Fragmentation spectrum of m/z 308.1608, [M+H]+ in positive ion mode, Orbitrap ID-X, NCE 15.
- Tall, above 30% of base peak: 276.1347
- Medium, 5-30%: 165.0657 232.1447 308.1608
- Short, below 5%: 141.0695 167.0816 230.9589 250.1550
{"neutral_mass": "307.1532", "precursor_ion": "C15H22N3O4+", "fragments": "276.1347 C14H18N3O3+; 232.1447 C13H18N3O+; 165.0657 C8H9N2O2+", "neutral_losses": "CH4O (methanol) to 276.1347", "formula": "C15H21N3O4", "rdbe": "7", "groups": "amide, methoxy, carbamate, piperidine", "smiles": "COC(=O)N1CCC(CNC(=O)c2cc(C3CC3)on2)CC1"}
